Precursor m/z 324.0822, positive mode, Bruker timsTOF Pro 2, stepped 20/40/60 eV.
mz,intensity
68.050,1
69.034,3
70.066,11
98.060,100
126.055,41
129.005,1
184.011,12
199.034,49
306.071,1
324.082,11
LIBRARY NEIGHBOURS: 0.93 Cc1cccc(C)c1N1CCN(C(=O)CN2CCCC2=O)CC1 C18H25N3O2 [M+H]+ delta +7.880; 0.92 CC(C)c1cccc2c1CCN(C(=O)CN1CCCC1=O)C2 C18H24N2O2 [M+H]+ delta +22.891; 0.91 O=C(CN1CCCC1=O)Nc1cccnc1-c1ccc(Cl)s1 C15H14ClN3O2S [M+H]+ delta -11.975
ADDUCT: [M+H]+
FORMULA: C14H14FN3O3S
PRECURSOR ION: C14H15FN3O3S+
RDBE: 9
SMILES: COc1cc(F)cc2sc(NC(=O)CN3CCCC3=O)nc12
